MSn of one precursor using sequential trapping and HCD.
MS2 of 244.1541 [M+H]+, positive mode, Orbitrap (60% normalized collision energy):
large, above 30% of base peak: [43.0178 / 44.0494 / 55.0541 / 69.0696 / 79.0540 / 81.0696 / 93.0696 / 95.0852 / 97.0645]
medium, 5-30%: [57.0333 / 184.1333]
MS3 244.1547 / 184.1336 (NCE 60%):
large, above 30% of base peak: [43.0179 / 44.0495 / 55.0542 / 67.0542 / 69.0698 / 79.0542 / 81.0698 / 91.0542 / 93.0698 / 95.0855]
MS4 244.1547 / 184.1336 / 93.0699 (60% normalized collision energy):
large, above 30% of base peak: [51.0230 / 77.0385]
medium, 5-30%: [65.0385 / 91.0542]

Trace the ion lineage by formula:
C12H22NO4+, minus C2H4O2 gives C10H18NO2+, minus C3H9NO2 gives C7H9+
Question: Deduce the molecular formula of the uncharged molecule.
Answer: C12H21NO4
Question: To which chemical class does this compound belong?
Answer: Lipids and lipid-like molecules > Fatty Acyls > Fatty acids and conjugates
Question: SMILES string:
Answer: CC(=O)NC(C)C(=O)CCCCC(C)C(=O)O
